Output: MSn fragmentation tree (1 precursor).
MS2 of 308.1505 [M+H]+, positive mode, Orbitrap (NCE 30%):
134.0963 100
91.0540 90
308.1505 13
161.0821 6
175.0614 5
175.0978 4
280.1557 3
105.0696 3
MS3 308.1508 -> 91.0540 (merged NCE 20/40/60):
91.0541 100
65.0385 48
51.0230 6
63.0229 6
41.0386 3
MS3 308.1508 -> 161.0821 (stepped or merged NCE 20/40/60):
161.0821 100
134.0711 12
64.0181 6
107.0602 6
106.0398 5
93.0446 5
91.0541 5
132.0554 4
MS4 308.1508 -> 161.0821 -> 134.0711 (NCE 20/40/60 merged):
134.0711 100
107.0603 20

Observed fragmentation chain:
C17H18N5O+ -(C10H11N5O)-> C7H7+
C17H18N5O+ -(C9H9NO)-> C8H9N4+ -(CHN)-> C7H8N3+
1. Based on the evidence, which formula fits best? C17H17N5O
2. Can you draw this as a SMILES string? c12ccnn1ccnc2N1CCN(Cc2ccccc2)C(=O)C1
